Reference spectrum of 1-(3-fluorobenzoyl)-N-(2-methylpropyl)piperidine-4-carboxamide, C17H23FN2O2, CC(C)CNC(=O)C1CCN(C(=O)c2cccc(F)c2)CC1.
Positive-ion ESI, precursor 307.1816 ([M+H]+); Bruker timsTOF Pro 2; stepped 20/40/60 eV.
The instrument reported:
big peaks, 30-100%: 95.0295 [C6H4F+]; 123.0247 [C7H4FO+]; 307.1824 [C17H24FN2O2+]
mid-size peaks, 5-30%: 75.0233 [C6H3+]; 206.0984 [C12H13FNO+]; 234.0935 [C13H13FNO2+]
small peaks, 0-5%: 74.0154 [C6H2+]; 74.0966 [C4H12N+]; 94.0654 [C6H8N+]; 111.0924 [C6H11N2+]; 124.1127 [C8H14N+]; 152.0512 [C8H7FNO+]
